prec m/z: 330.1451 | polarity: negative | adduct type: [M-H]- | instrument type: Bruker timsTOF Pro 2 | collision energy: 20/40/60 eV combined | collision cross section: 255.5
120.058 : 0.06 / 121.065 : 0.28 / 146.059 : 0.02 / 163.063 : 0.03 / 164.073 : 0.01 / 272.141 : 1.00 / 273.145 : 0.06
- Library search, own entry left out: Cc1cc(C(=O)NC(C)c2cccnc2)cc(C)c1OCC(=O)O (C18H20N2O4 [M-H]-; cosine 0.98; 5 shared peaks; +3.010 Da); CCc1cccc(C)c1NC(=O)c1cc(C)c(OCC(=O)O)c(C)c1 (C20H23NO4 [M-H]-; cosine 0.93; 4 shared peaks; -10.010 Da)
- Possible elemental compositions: C17H21N3O4 (-2.5 ppm), C16H24F2NO2P (+3.3 ppm), C13H28F2NO2PS (-6.8 ppm); 44 CHNOPSFCl formulas within 10 ppm
- What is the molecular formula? C17H21N3O4
- Structural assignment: Cc1cc(C(=O)NC(C)c2cnn(C)c2)cc(C)c1OCC(=O)O
